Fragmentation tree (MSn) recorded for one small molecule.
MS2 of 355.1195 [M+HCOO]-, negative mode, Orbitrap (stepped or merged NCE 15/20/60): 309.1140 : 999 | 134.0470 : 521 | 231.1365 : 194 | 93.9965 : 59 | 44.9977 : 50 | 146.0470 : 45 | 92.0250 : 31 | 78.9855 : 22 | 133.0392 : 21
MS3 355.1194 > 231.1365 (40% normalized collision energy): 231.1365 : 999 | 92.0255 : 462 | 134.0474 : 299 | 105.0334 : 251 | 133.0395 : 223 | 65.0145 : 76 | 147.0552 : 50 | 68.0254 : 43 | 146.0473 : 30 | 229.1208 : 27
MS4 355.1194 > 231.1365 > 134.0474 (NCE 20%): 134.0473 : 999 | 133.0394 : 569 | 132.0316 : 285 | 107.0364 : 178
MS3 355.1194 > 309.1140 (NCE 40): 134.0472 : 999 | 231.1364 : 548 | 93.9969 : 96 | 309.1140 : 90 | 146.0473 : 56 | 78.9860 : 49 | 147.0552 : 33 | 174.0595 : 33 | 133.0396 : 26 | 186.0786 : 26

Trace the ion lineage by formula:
C13H19N6O4S- -(C2H4O4S)-> C11H15N6- -(C6H11N)-> C5H4N5-
C13H19N6O4S- -(CH2O2)-> C12H17N6O2S-
{"formula": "C12H18N6O2S", "smiles": "CS(=O)(=O)N1CCC(CNc2ncnc3[nH]ncc23)CC1"}
